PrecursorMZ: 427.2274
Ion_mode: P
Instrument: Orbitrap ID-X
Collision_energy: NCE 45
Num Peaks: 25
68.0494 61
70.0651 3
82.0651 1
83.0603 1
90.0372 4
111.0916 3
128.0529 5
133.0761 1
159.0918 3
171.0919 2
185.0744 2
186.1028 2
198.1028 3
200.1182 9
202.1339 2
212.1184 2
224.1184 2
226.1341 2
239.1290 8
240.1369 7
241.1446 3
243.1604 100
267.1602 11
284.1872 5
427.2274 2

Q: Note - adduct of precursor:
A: [M+H]+
Q: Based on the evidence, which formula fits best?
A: C22H30N6OS
Q: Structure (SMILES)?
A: c1(C)cc(N2CCN(C3CNC(C(=O)N4CCSC4)C3)CC2)n(-c2ccccc2)n1
Q: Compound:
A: Teneligliptin
